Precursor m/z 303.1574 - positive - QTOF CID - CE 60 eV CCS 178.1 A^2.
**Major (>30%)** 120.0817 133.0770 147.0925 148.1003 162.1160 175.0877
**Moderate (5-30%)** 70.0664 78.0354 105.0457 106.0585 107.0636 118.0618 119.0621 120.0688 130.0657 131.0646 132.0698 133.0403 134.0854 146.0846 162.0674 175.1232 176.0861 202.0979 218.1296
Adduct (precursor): [M+H]+
What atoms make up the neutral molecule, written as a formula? C14H18N6O2
Can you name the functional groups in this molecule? amide; pyridine; pyrrolidine
Which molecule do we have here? N-[2-(3-amino-1,2,4-oxadiazol-5-yl)ethyl]-6-(pyrrolidin-1-yl)pyridine-3-carboxamide
2D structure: Nc1noc(CCNC(=O)c2ccc(N3CCCC3)nc2)n1
